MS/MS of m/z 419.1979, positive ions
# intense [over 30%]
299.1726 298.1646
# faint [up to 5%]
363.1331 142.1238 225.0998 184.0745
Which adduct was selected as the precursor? [M+Na]+
Molecular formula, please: C20H32N2O4S
Calc. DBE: 6
Tentative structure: CCCCN1CCOCC1C(=O)Nc1cccc(CS(=O)(=O)C(C)(C)C)c1
Instrument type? Bruker timsTOF Pro 2
Collision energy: 40 eV
Collision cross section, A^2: 204.6
